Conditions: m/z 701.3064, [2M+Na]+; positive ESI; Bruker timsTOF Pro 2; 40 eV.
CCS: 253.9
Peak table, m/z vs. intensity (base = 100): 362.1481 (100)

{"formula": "C19H21N3O3"}
